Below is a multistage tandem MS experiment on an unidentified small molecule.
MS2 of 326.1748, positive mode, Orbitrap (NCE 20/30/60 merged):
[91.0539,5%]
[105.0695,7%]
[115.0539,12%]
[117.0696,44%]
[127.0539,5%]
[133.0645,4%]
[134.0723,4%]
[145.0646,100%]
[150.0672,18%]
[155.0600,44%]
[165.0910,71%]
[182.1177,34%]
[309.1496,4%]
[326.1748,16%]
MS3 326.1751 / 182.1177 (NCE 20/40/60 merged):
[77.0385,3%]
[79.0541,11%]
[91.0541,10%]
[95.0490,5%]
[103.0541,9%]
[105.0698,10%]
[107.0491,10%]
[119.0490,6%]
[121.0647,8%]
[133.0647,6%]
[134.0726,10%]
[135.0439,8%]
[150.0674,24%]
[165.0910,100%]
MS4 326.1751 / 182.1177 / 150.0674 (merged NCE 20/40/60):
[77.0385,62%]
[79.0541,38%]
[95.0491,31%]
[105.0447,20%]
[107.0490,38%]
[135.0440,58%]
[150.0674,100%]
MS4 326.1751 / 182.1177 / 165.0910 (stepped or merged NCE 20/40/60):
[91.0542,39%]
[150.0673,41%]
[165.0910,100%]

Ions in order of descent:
C20H24NO3+, minus C10H8O gives C10H16NO2+, minus CH6N gives C9H10O2+
C20H24NO3+, minus C10H8O gives C10H16NO2+, minus H3N gives C10H13O2+
- What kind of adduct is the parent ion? [M+H]+
- Elemental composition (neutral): C20H23NO3
- Propose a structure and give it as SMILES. COc1ccc(CCNC(=O)C2CC2c2ccccc2)cc1OC
